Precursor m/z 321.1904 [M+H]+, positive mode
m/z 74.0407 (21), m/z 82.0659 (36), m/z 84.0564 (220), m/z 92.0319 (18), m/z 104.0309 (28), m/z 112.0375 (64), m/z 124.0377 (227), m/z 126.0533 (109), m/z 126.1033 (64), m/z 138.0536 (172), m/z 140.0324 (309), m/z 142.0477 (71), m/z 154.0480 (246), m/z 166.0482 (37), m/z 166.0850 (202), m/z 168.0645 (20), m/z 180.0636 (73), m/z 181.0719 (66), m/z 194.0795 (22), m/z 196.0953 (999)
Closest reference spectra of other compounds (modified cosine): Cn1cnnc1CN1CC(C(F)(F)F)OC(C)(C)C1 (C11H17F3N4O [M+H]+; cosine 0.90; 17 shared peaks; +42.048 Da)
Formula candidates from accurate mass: C14H23F3N4O (+2.3 ppm), C12H20N10O (+3.0 ppm), C16H29FO3S (+3.1 ppm), C9H24N10OS (-7.5 ppm); 20 CHNOPSFCl formulas within 10 ppm
State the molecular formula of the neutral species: C14H23F3N4O
Which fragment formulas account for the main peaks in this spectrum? 196.0953 C8H13F3NO+; 154.0480 C5H7F3NO+; 140.0324 C4H5F3NO+; 124.0377 C4H5F3N+; 84.0564 C3H6N3+
Structural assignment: CCCn1c(C)nnc1CN1CC(C(F)(F)F)OC(C)(C)C1
Instrument: Bruker timsTOF Pro 2
Which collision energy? 60 eV
CCS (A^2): 175.3
